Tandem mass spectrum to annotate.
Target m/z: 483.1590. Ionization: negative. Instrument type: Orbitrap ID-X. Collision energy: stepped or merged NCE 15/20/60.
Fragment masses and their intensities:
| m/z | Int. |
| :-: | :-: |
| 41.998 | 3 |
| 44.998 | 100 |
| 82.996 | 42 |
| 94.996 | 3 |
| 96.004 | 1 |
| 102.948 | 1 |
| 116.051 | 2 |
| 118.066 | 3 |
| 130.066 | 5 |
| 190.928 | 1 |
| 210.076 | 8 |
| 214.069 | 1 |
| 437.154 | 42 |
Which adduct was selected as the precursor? [M+HCOO]-. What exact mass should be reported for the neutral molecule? 438.1613. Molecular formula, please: C24H26N2O4S. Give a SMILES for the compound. COc1cc(C(=O)NCC(c2cccs2)N2CCc3ccccc32)cc(OC)c1OC.
